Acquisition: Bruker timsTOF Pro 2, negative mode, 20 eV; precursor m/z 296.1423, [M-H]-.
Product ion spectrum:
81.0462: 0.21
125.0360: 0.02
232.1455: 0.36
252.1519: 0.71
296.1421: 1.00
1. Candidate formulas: C14H20FN3O3 (+2.4 ppm), C12H25FNO4P (-3.2 ppm), C8H21FN7O2P (+5.9 ppm), C9H23N5O4S (+8.4 ppm); 22 CHNOPSFCl formulas within 10 ppm
2. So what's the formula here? C14H20FN3O3
3. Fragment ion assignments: 252.1519 C13H19FN3O-; 232.1455 C13H18N3O-; 81.0462 C4H5N2-
4. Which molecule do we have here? 5-{[1-(4-fluorocyclohexyl)ethyl]carbamoyl}-1-methyl-1H-pyrazole-4-carboxylic acid
5. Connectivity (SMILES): n1cc(C(=O)O)c(C(=O)NC(C)C2CCC(F)CC2)n1C
